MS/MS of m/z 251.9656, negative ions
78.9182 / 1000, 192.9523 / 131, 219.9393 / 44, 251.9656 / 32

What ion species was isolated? [M-H]-. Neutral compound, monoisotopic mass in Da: 252.9738. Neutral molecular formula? C10H8BrNO2. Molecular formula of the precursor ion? C10H7BrNO2-. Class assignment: Indoles and derivatives. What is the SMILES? COC(=O)c1c[nH]c2cc(Br)ccc12. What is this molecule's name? Methyl 6-bromo-1H-indole-3-carboxylate. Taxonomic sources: Iotrochota purpurea. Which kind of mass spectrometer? Orbitrap ID-X. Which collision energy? NCE 60%.
